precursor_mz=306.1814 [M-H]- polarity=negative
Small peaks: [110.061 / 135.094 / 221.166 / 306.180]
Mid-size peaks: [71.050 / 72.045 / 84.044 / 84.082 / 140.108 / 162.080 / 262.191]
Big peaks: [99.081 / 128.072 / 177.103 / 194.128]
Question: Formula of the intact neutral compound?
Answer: C16H25N3O3
Question: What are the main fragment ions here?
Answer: 262.191 C15H24N3O-, 194.128 C10H16N3O-, 177.103 C10H13N2O-, 162.080 C9H10N2O-, 140.108 C8H14NO-, 128.072 C6H10NO2-, 99.081 C6H11O-, 84.082 C5H10N-
Question: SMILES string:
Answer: Cc1nn(C)c(C)c1CC(C)C(=O)NC(C)(C(=O)O)C1CC1
Question: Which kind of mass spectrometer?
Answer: Bruker timsTOF Pro 2
Question: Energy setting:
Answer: 40 eV
Question: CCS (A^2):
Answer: 174.7
